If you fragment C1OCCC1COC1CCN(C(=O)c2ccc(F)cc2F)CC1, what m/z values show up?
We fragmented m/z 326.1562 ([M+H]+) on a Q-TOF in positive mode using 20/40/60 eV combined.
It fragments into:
113.0203:134 141.0158:999 170.0418:24 224.0895:483 326.1567:181
CCS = 166.3
